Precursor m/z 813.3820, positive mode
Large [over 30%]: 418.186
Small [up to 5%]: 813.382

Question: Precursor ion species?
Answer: [2M+Na]+
Question: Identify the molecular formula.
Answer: C21H25N5O3
Question: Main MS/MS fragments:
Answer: 418.186 C21H25N5NaO3+
Question: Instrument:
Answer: Bruker timsTOF Pro 2
Question: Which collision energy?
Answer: 20 eV
Question: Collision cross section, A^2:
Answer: 269.2
